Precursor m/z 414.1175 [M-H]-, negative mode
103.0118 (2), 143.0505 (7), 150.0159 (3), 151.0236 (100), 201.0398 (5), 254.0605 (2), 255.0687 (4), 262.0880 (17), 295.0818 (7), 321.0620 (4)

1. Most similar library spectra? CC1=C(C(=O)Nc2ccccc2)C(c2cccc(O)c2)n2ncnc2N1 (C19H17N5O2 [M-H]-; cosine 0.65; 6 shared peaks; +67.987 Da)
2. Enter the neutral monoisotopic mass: 415.1256
3. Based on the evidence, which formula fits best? C20H16F3N5O2
4. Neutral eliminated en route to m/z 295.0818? C7H5NO
5. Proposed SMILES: CC1=C(C(=O)Nc2ccccc2)C(c2cccc(O)c2)n2nc(C(F)(F)F)nc2N1
6. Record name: 7-(3-hydroxyphenyl)-5-methyl-N-phenyl-2-(trifluoromethyl)-4H,7H-[1,2,4]triazolo[1,5-a]pyrimidine-6-carboxamide
7. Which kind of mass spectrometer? Bruker timsTOF Pro 2
8. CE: 40 eV
9. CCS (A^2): 195.1
